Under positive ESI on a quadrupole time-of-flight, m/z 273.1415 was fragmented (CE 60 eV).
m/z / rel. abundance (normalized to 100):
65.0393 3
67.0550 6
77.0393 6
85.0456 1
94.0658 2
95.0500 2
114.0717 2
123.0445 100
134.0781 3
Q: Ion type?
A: [M+H]+
Q: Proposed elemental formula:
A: C13H18F2N2O2
Q: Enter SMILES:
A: Cc1cc(C)c(C(=O)NCC2CCNCC2(F)F)o1
